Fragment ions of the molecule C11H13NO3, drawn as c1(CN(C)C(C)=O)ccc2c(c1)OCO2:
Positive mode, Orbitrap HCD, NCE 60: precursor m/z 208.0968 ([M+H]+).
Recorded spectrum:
large:
95.0490	135.0441
medium:
44.0495	51.0229	77.0385	79.0541	105.0335
